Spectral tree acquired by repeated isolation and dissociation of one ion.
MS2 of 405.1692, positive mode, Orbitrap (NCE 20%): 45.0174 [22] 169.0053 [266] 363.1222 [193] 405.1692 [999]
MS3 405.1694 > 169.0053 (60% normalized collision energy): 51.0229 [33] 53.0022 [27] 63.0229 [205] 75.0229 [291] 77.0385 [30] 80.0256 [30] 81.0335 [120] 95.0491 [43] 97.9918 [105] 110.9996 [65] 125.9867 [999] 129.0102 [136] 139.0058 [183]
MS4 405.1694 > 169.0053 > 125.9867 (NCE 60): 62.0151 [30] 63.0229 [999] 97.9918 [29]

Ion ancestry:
C20H26ClN4O3+ -(C12H20N4O)-> C8H6ClO2+ -(C2H3O)-> C6H3ClO+
1. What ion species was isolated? [M+H]+
2. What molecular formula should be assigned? C20H25ClN4O3
3. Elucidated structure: CCCOc1cc(N2CCN(C(=O)c3cc(Cl)ccc3OC)CC2)nc(C)n1
